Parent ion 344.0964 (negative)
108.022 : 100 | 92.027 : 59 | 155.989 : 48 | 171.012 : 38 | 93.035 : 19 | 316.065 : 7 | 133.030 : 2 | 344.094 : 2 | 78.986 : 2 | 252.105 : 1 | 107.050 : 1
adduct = [M-H]-
candidate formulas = C16H13F2N5O2 (-0.2 ppm), C18H19NO4S (+0.6 ppm), C10H15N7O7 (+1.1 ppm), C11H19N7O2S2 (-1.4 ppm), C11H16FN7O3S (+5.0 ppm); 72 CHNOPSFCl formulas within 10 ppm
formula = C18H19NO4S
fragments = 316.065 C16H14NO4S-, 171.012 C7H7O3S-, 155.989 C6H4O3S-, 93.035 C6H5O-, 92.027 C6H4O-
neutral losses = C2H4 (ethylene) to 316.065
groups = amide, sulfone, phenol, benzene ring
smiles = O=C(CS(=O)(=O)c1ccc(O)cc1)NC1(c2ccccc2)CCC1
instrument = Bruker timsTOF Pro 2
collision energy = 40 eV
ccs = 179.5
